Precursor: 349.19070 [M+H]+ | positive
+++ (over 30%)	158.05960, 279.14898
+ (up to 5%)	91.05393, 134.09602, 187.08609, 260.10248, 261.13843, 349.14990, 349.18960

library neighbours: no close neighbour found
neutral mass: 348.1838
formula: C22H24N2O2
fragments: 279.14898 C18H19N2O+, 158.05960 C10H8NO+, 134.09602 C9H12N+
smiles: CCCC(=O)N(Cc1cc2ccccc2[nH]c1=O)c1ccc(C)c(C)c1
instrument: Orbitrap ID-X
collision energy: NCE 30%
